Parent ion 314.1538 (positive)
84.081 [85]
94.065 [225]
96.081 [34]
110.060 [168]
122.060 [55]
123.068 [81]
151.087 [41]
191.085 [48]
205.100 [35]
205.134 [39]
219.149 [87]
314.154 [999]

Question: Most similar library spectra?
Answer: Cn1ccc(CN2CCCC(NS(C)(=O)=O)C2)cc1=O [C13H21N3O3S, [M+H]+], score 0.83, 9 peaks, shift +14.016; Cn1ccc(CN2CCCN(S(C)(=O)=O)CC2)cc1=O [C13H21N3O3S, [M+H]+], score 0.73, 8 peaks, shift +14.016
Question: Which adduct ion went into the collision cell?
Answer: [M+H]+
Question: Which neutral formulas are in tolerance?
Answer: C14H21ClFN5 (-1.4 ppm), C14H23N3O3S (+1.6 ppm), C19H20FNO2 (-4.1 ppm), C13H26Cl2FN3 (-7.2 ppm); 34 CHNOPSFCl formulas within 10 ppm
Question: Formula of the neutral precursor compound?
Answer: C14H23N3O3S
Question: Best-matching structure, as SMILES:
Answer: Cn1ccc(CN2CCCCC2CNS(C)(=O)=O)cc1=O
Question: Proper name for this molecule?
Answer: N-({1-[(1-methyl-2-oxo-1,2-dihydropyridin-4-yl)methyl]piperidin-2-yl}methyl)methanesulfonamide
Question: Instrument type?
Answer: Bruker timsTOF Pro 2
Question: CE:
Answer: stepped 20/40/60 eV
Question: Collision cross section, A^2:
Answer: 165.6
